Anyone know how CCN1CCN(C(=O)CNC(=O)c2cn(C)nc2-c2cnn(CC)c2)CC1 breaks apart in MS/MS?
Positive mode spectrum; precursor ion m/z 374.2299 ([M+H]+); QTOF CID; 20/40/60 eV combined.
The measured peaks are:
203.093 100 (C10H11N4O+) | 260.115 25 (C12H14N5O2+) | 115.124 25 (C6H15N2+) | 175.062 20 (C8H7N4O+) | 374.231 10 (C18H28N7O2+) | 148.051 8 (C7H6N3O+) | 162.067 4 (C8H8N3O+) | 134.072 4 (C7H8N3+) | 232.120 2 (C11H14N5O+)
Collision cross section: 186.2
